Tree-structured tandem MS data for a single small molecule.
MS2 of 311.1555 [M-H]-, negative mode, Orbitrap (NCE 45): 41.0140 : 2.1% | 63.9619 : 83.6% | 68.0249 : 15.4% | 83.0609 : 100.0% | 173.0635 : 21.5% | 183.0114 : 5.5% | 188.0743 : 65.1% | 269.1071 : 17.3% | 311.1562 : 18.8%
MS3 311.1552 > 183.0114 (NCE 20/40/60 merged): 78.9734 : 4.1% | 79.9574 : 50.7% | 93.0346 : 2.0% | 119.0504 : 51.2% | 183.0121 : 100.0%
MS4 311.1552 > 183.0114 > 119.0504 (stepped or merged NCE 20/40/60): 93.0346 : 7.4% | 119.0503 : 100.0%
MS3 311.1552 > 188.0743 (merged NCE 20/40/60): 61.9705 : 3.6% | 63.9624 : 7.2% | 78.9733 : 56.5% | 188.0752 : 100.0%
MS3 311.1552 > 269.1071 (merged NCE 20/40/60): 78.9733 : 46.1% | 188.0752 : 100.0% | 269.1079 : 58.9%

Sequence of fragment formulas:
C14H23N4O2S- -(C8H18N)-> C6H5N3O2S-
C14H23N4O2S- -(C6H9N3)-> C8H14NO2S-
C14H23N4O2S- -(C3H6)-> C11H17N4O2S-
Formula: C14H24N4O2S
Smiles: CC(C)n1ncnc1CNS(=O)(=O)CC12CCC(CC1)C2
